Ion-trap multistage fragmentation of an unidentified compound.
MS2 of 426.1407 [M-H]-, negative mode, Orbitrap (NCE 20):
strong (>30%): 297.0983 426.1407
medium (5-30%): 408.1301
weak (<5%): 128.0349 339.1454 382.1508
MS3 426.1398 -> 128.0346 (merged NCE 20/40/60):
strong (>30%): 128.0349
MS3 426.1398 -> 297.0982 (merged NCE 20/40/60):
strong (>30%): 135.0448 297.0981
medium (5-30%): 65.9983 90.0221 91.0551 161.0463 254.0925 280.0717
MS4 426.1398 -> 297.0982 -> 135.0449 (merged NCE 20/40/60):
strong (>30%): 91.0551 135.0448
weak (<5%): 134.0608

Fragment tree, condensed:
C20H20N5O6- -(C15H14N4O3)-> C5H6NO3-
What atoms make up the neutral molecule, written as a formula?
C20H21N5O6
Translate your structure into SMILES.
Nc1nc(=O)c2c(CCc3ccc(C(=O)NC(CCC(=O)O)C(=O)O)cc3)c[nH]c2[nH]1
